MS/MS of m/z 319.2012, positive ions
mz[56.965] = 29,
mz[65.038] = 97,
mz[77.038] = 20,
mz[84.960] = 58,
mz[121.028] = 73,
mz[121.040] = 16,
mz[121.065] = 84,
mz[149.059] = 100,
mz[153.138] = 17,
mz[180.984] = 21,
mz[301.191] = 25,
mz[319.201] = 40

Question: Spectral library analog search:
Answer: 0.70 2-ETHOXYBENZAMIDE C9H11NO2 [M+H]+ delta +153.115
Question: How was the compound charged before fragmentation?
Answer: [M+H]+
Question: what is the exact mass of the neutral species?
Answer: 318.1943
Question: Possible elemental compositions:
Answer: C18H26N2O3 (-1.3 ppm), C13H27ClN6O (+1.4 ppm), C12H27N6O2P (+1.9 ppm); 10 CHNOPSFCl formulas within 5 ppm
Question: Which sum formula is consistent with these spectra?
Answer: C18H26N2O3
Question: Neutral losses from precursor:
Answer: H2O (water) to 301.191
Question: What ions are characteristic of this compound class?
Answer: 77.038 = phenyl
Question: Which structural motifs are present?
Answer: amide, carbamate, benzene ring, piperidine
Question: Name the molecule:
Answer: N-BENZYL 1-BOC-PIPERIDINE-4-CARBOXAMIDE
Question: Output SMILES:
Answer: CC(C)(C)OC(=O)N1CCC(C(=O)NCc2ccccc2)CC1
Question: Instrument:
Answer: Orbitrap ID-X, MSn scans merged into one pseudo-MS2
Question: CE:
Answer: merged NCE 20/30/40/60
